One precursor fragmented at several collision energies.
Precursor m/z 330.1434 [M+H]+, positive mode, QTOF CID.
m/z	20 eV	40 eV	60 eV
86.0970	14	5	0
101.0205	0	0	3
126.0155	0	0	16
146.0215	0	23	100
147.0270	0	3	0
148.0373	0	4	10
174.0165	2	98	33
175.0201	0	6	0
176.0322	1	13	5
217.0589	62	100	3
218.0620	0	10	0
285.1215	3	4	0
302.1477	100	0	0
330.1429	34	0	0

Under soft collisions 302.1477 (C14H19F3N3O+) leads; under hard collisions 146.0215 (C6H3F3N+) leads.
Which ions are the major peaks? 302.1477 C14H19F3N3O+; 217.0589 C9H8F3N2O+; 176.0322 C7H5F3NO+; 174.0165 C7H3F3NO+; 146.0215 C6H3F3N+; 126.0155 C6H2F2N+; 86.0970 C5H12N+. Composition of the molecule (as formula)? C15H18F3N3O2. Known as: 3-(2-methylpropyl)-4-[5-(trifluoromethyl)pyridine-3-carbonyl]piperazin-2-one. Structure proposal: CC(C)CC1C(=O)NCCN1C(=O)c1cncc(C(F)(F)F)c1.
